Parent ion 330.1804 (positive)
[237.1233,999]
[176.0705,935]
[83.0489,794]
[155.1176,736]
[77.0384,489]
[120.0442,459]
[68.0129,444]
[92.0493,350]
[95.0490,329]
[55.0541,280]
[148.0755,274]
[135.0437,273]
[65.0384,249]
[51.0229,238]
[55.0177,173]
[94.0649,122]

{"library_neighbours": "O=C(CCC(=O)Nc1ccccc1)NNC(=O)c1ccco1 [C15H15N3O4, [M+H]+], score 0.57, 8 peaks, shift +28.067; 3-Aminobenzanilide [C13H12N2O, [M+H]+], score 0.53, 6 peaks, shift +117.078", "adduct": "[M+H]+", "candidate_formulas": "C15H27ClF3NO (-0.6 ppm), C12H24N7O2P (+0.6 ppm), C18H23N3O3 (-2.5 ppm), C18H26ClF2N (+2.9 ppm); 18 CHNOPSFCl formulas within 5 ppm", "formula": "C18H23N3O3", "fragments": "237.1233 C12H17N2O3+, 176.0705 C10H10NO2+, 155.1176 C8H15N2O+, 83.0489 C5H7O+, 77.0384 C6H5+", "smiles": "CC1(C)CC(=O)CC(=NNC(=O)CCC(=O)Nc2ccccc2)C1", "instrument": "Orbitrap ID-X, MSn scans merged into one pseudo-MS2", "collision_energy": "NCE 20/30/40/60 merged"}
